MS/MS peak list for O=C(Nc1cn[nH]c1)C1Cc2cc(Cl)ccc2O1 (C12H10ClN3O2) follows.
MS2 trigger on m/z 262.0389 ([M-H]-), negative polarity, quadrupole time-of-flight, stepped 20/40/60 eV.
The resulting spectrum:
masses: [82.041, 117.034, 134.036, 150.995, 153.012, 178.990, 262.040]
heights: [0.57, 0.05, 0.04, 0.36, 1.00, 0.44, 0.95]
ion: ["C3H4N3-", "C8H5O-", "C6H4N3O-", "C8H4ClO-", "C8H6ClO-", "C9H4ClO2-", "C12H9ClN3O2-"]
CCS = 160.9
